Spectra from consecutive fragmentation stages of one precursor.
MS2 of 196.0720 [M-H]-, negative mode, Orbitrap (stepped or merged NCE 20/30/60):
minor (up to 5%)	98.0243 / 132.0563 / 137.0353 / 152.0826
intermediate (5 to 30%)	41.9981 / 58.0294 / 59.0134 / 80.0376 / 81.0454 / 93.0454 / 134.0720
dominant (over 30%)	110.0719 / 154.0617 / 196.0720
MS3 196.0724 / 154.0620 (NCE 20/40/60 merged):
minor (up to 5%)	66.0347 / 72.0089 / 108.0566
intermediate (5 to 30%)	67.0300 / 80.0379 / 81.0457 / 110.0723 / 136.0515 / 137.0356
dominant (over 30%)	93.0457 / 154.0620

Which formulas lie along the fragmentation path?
C8H10N3O3-, minus C2H2O gives C6H8N3O2-
1. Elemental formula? C8H11N3O3
2. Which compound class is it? Amino acids, peptides, and analogues
3. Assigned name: N-Acetyl-L-histidine
4. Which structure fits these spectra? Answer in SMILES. CC(=O)NC(Cc1cnc[nH]1)C(=O)O
